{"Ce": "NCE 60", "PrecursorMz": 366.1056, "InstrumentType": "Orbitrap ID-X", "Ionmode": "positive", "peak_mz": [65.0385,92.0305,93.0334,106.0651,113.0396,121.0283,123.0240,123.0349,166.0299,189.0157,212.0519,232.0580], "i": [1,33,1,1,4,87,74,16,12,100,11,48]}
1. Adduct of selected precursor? [M+H]+
2. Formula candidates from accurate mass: C14H19Cl2F2N5 (-0.6 ppm), C10H22F2N3O5PS (-0.7 ppm), C17H14F3N3O3 (-1.1 ppm); 62 CHNOPSFCl formulas within 5 ppm
3. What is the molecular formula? C17H14F3N3O3
4. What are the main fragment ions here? 232.0580 C10H9F3NO2+, 189.0157 C8H4F3O2+, 166.0299 C8H5FNO2+, 123.0240 C7H4FO+, 121.0283 C7H5O2+
5. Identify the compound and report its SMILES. C(=O)(NCCn1cc(-c2ccco2)cn1)c1ccccc1OC(F)(F)F
